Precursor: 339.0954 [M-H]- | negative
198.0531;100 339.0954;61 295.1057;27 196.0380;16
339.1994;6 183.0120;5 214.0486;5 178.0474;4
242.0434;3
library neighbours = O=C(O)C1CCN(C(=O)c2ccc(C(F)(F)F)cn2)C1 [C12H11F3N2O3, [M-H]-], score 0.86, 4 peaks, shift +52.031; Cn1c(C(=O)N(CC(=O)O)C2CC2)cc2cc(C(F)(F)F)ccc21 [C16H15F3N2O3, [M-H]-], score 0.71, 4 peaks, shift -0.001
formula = C16H15F3N2O3
neutral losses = CO2 (carbon dioxide) to 295.1057
smiles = C1CN(C(=O)c2cc3cc(C(F)(F)F)ccc3n2C)CC1C(=O)O
instrument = Orbitrap ID-X
collision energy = merged NCE 20/30/45/60
